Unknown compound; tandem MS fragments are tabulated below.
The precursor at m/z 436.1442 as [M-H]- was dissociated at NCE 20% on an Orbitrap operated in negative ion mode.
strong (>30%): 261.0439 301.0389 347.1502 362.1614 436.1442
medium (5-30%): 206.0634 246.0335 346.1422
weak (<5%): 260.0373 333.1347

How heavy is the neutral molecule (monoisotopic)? 437.1522. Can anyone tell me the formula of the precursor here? C22H22N5O3S-. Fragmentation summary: 301.0389 C13H9N4O3S-, 261.0439 C11H9N4O2S-, 246.0335 C11H8N3O2S-. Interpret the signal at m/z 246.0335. C11H8N3O2S-. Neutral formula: C22H23N5O3S. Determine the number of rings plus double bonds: 14. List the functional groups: amide; methoxy; thioether; benzene ring; furan. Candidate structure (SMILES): COc1cccc2cc(-c3nnc(SCC(=O)Nc4ccccc4C(C)C)n3N)oc12. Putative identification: 2-{[4-amino-5-(7-methoxy-1-benzofuran-2-yl)-4H-1,2,4-triazol-3-yl]sulfanyl}-N-[2-(propan-2-yl)phenyl]acetamide.
